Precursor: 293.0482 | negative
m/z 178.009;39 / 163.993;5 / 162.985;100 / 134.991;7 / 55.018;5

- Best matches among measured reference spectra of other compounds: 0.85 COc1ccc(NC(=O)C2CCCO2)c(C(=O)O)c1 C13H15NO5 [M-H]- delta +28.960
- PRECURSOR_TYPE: [M-H]-
- What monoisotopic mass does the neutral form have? 294.0562
- Proposed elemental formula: C14H14O5S
- What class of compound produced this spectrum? Organoheterocyclic compounds > Benzothiophenes > 1-benzothiophenes
- Structure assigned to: MSA-2
- Please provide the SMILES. COc1cc2cc(C(=O)CCC(=O)O)sc2cc1OC
- MS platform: Orbitrap ID-X
- Which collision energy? NCE 60
